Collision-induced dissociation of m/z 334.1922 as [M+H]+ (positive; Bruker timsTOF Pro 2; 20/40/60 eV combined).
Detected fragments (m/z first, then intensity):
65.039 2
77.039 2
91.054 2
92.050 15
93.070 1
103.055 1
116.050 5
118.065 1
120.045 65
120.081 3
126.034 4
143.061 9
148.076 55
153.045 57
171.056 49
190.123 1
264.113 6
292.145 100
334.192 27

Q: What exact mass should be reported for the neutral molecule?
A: 333.1841
Q: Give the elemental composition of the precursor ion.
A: C21H24N3O+
Q: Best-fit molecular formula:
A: C21H23N3O
Q: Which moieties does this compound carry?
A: amide; aniline nitrogen; nitrile; benzene ring
Q: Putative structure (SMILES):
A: CCN(c1ccc(C(=O)N2CCc3ccc(C#N)cc32)cc1)C(C)C
Q: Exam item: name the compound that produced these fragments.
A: 1-{4-[ethyl(propan-2-yl)amino]benzoyl}-2,3-dihydro-1H-indole-6-carbonitrile
